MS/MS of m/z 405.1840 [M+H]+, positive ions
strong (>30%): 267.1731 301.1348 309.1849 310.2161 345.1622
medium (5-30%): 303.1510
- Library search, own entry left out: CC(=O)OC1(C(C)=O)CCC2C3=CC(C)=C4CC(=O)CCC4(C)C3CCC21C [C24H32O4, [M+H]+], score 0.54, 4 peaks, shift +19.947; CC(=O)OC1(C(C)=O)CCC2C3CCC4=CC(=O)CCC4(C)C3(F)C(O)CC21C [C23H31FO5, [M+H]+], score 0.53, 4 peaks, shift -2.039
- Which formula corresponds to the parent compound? C23H29ClO4
- Which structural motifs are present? ester; ketone; steroid-type tetracycle
- Which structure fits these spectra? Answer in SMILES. CC(=O)OC1(C(C)=O)CCC2C3C=C(Cl)C4=CC(=O)CCC4(C)C3CCC21C
- Best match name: chlormadinone acetate
- Which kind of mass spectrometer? Orbitrap ID-X
- CE: NCE 20%
